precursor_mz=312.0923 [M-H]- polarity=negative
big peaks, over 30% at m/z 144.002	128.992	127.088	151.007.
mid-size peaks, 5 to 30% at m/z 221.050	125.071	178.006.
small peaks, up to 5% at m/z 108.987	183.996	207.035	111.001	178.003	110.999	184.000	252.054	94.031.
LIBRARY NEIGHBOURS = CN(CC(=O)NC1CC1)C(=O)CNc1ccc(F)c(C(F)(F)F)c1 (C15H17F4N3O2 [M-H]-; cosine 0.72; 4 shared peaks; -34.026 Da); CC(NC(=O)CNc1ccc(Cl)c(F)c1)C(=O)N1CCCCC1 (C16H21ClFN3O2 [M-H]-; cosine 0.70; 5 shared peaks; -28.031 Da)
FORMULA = C14H17ClFN3O2
FRAGMENTS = 178.006 C9H5ClNO-; 144.002 C6H4ClFN-; 128.992 C6H3ClF-; 127.088 C6H11N2O-; 125.071 C6H9N2O-
GROUPS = amide, aniline nitrogen, benzene ring, aryl fluoride, aryl chloride
SMILES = CN(CC(=O)NC1CC1)C(=O)CNc1ccc(Cl)cc1F
INSTRUMENT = Bruker timsTOF Pro 2
COLLISION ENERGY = 40 eV
CCS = 170.7
